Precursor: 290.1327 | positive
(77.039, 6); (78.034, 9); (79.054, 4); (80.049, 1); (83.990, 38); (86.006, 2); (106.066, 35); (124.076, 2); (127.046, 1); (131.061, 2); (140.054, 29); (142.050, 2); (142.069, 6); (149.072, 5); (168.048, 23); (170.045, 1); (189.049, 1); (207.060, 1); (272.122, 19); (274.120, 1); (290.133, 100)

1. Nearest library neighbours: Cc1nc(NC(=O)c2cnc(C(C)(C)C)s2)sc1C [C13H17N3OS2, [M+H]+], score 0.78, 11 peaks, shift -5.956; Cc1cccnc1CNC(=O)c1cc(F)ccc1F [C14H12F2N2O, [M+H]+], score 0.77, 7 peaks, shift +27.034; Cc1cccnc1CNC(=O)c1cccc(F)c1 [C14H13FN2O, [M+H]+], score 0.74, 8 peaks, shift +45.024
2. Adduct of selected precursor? [M+H]+
3. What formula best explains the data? C15H19N3OS
4. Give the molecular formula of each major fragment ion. 272.122 C15H18N3S+; 168.048 C8H10NOS+; 142.069 C7H12NS+; 140.054 C7H10NS+; 106.066 C7H8N+; 83.990 C3H2NS+; 78.034 C5H4N+; 77.039 C6H5+
5. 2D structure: CCc1cccnc1NC(=O)c1cnc(C(C)(C)C)s1
6. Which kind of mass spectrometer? Bruker timsTOF Pro 2
7. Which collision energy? stepped 20/40/60 eV
8. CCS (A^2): 172.1
